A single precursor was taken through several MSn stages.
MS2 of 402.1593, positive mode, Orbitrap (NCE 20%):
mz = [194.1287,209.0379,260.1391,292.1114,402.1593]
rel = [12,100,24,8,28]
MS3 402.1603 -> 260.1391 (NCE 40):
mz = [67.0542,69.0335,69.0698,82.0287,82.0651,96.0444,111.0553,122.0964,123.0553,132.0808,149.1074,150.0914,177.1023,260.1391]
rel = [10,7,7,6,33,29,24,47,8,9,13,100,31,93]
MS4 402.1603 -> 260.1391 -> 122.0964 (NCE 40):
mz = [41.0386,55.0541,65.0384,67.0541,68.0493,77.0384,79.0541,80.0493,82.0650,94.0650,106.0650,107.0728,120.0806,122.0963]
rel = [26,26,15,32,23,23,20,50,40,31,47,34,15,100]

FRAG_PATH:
C19H24N5O3S+ -(C5H6N2OS)-> C14H18N3O2+ -(C6H6N2O2)-> C8H12N+
Q: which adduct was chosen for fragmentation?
[M+H]+
Which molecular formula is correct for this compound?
C19H23N5O3S
Predicted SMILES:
Cc1ccc(OCC2CCN(C(=O)CC3CSc4ncc(C)c(=O)n43)C2)nn1
